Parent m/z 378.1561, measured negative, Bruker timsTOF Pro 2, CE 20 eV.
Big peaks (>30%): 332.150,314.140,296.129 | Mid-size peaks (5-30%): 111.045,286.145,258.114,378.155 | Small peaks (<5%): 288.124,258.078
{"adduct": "[M+HCOO]-", "neutral_mass": "333.1576", "formula": "C18H23NO5", "name": "(3R,4S,5R)-N-(2,2-dimethyl-3,4-dihydro-2H-1-benzopyran-4-yl)-3,4,5-trihydroxycyclohex-1-ene-1-carboxamide", "smiles": "CC1(C)CC(NC(=O)C2=CC(O)C(O)C(O)C2)c2ccccc2O1"}
